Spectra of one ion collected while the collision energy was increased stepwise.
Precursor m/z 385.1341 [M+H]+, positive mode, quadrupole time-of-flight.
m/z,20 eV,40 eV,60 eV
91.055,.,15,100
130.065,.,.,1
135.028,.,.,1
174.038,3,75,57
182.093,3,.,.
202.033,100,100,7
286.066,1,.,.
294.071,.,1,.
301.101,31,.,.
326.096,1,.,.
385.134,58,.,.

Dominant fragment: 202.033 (C11H8NOS+) at low energy, 91.055 (C7H7+) at high energy.
FORMULA: C19H20N4O3S
SMILES: COC1CC(c2nnc(C)o2)N(C(=O)c2cnc(Cc3ccccc3)s2)C1
